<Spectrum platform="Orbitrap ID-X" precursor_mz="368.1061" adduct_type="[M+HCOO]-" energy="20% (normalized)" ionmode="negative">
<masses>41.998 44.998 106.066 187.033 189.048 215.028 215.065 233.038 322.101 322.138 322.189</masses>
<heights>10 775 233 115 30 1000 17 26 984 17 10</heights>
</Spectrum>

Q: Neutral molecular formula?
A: C18H17N3OS
Q: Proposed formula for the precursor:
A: C19H18N3O3S-
Q: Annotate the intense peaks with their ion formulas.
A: 322.101 C18H16N3OS-, 215.028 C11H7N2OS-, 106.066 C7H8N-
Q: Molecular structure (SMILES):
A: Cc1cccc(NC(=O)NCc2cncc(-c3ccsc3)c2)c1
